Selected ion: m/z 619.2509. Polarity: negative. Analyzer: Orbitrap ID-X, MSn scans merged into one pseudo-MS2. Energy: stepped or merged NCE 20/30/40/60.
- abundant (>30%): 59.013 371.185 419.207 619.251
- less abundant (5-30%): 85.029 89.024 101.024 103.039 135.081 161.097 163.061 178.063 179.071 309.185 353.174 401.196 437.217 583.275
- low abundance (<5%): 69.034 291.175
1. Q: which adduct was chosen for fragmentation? [M+Cl]-
2. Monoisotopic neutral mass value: 584.2833
3. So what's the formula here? C29H44O12
4. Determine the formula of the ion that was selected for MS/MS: C29H44ClO12-
5. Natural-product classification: Terpenoids / Steroids
6. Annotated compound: ouabain
7. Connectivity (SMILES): C1CC2(O)CC(OC3OC(C)C(O)C(O)C3O)CC(O)C2(CO)C2C(O)CC3(C)C(C4=CC(=O)OC4)CCC3(O)C12
